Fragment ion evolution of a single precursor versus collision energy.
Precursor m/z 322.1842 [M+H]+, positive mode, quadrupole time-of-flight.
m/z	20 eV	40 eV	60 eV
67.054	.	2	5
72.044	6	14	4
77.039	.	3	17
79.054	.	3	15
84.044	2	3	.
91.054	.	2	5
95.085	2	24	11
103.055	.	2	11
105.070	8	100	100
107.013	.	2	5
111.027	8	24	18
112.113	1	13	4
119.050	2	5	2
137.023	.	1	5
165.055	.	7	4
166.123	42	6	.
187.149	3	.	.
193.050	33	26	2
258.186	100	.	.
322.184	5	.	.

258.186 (C17H24NO+) rules the low-energy spectrum, and 105.070 (C8H9+) rules the high-energy one.
Formula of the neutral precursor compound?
C18H27NO2S
What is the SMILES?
Cc1ccccc1C1(CNC(=O)CCS(C)=O)CCCCC1
What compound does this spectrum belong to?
3-methanesulfinyl-N-{[1-(2-methylphenyl)cyclohexyl]methyl}propanamide
